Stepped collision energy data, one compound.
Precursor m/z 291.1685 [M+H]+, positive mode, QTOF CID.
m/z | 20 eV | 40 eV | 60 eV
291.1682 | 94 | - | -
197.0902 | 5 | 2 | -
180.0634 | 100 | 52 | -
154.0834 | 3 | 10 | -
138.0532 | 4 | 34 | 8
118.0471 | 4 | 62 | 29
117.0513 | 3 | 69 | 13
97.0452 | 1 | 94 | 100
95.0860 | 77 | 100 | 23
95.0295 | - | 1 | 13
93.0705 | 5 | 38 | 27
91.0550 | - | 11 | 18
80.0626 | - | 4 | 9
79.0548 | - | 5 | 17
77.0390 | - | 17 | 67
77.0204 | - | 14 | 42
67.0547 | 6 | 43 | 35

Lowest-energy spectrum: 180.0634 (C7H9F3NO+) on top. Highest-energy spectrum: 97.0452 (C6H6F+) on top.
Question: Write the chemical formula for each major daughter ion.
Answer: 180.0634 C7H9F3NO+; 138.0532 C5H7F3N+; 118.0471 C5H6F2N+; 117.0513 C6H7F2+; 97.0452 C6H6F+; 95.0860 C7H11+; 77.0390 C6H5+; 77.0204 C3H3F2+
Question: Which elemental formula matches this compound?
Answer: C14H21F3N2O
Question: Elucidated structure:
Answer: O=C(NC(C1CC1)C1CC1)N1CCC(C(F)(F)F)CC1
